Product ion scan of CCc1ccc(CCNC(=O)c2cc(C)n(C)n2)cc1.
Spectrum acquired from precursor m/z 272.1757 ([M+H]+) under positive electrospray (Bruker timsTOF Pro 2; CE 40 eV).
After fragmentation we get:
30-100%: 123.056. 5-30%: 105.070. 0-5%: 133.102.
